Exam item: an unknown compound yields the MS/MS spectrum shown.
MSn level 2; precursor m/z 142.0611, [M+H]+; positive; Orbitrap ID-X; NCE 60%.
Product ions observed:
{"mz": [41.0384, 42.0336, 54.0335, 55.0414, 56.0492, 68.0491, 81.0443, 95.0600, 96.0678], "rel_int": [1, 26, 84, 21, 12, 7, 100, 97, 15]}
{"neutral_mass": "141.0538", "fragments": "96.0678 C5H8N2+, 95.0600 C5H7N2+, 81.0443 C4H5N2+", "formula": "C5H7N3O2", "rdbe": "4", "smiles": "c1(C)ncc([N+](=O)[O-])n1C", "name": "dimetridazole"}
